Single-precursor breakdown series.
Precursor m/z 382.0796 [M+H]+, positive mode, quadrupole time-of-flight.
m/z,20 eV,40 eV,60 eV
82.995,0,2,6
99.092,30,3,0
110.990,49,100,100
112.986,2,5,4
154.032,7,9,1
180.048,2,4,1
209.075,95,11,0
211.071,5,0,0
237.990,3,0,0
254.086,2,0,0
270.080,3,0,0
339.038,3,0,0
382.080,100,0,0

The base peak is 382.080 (C17H18ClFN3O2S+) when the collision energy is low and 110.990 (C5H3OS+) when it is high.
1. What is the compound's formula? C17H17ClFN3O2S
2. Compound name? N-(5-chloro-2-fluorophenyl)-2-[4-(thiophene-2-carbonyl)piperazin-1-yl]acetamide
3. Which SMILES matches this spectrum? c1cc(F)c(NC(=O)CN2CCN(C(=O)c3cccs3)CC2)cc1Cl
